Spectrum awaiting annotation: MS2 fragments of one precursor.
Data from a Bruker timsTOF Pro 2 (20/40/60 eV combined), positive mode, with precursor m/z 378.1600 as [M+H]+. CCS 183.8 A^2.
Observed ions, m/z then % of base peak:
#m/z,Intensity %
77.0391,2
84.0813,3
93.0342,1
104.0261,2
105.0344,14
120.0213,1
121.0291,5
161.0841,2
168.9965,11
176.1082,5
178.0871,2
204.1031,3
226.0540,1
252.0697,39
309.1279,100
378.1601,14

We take [M+H]+, so the intact neutral weighs 378.1600 - 1.0073 = 377.1527 Da.
Mass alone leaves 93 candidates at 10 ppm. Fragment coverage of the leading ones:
C17H21ClFN7 -1.0 ppm, 100%
C17H23N5O3S +1.5 ppm, 100%
C12H18F3N9O2 -2.2 ppm, 100%
Fragment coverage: C17H23N5O3S equals C17H21ClFN7. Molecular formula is C17H23N5O3S (+1.5 ppm, RDBE 9).
Interpretation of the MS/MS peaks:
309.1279 C15H21N2O3S+, loss of C2H3N3
252.0697 C12H14NO3S+, loss of C5H10N4
168.9965 C7H5O3S+, loss of C10H19N5
105.0344 C7H5O+, loss of C10H19N5O2S; benzoyl
Fragmentation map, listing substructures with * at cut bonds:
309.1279 *CCCNC(=O)c1cccc(S(=O)(=O)N2CCCCC2)c1
252.0697 *C(=O)c1cccc(S(=O)(=O)N2CCCCC2)c1
168.9965 *C(=O)c1cccc(S(*)(=O)=O)c1
105.0344 *C(=O)c1cccc(*)c1
Output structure O=C(NCCCn1ccnn1)c1cccc(S(=O)(=O)N2CCCCC2)c1, formula C17H23N5O3S.
